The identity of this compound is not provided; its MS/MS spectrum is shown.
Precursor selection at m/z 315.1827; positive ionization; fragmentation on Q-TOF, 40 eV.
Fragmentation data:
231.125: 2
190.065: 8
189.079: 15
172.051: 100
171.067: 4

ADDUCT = [M+H]+
PRECURSOR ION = C17H23N4O2+
FRAGMENTS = 189.079 C9H9N4O+, 172.051 C9H6N3O+, 171.067 C9H7N4+
FORMULA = C17H22N4O2
RDBE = 9
SMILES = CC(C)N(C(=O)c1ncn(-c2ccccc2)n1)C1CCOCC1
